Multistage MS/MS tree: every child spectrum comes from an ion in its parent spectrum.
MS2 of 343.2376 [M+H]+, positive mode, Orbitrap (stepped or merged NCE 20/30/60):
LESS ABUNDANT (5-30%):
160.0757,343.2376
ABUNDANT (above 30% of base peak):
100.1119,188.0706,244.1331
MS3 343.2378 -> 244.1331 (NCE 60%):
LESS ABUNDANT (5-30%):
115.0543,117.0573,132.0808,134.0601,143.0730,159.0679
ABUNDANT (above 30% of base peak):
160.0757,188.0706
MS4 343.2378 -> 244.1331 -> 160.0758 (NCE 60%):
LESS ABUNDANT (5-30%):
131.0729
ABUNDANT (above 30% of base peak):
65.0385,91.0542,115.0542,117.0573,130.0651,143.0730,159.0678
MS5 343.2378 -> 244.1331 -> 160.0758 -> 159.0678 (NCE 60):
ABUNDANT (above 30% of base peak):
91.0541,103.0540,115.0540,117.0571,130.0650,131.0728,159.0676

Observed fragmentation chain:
C21H31N2O2+ -(C6H13N)-> C15H18NO2+ -(C5H8O)-> C10H10NO+ -(H)-> C10H9NO+
Question: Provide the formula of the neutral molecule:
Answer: C21H30N2O2
Question: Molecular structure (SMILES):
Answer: Cc1[nH]c2ccc(OCC(C)C)cc2c(=O)c1CN1CCC(C)CC1
